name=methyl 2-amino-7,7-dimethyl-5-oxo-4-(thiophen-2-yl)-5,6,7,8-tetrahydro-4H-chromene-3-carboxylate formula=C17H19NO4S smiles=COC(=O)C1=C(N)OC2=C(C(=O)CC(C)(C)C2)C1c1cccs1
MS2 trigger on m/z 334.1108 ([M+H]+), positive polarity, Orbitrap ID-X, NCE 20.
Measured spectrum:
100.039,4 | 141.091,5 | 218.081,7
235.079,100 | 250.107,38 | 302.084,15
317.084,2 | 334.110,80
